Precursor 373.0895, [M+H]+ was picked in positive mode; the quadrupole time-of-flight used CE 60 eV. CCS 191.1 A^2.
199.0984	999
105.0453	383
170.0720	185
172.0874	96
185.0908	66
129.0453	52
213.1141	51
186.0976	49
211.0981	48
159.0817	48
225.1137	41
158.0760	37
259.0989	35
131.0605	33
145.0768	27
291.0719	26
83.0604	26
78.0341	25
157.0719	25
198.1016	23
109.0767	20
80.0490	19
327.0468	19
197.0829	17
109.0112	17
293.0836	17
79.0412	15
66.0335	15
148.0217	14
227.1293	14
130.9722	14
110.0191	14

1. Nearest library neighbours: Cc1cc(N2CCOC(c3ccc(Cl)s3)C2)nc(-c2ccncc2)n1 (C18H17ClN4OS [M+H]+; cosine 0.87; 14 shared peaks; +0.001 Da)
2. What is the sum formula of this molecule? C18H17ClN4OS
3. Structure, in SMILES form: Cc1cc(N2CCOC(c3ccc(Cl)s3)C2)nc(-c2cccnc2)n1
4. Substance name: 2-(5-chlorothiophen-2-yl)-4-[6-methyl-2-(pyridin-3-yl)pyrimidin-4-yl]morpholine
